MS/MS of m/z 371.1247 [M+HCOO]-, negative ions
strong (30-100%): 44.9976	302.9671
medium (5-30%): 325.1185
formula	C18H18N2O4
instrument	Orbitrap ID-X
collision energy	15% (normalized)
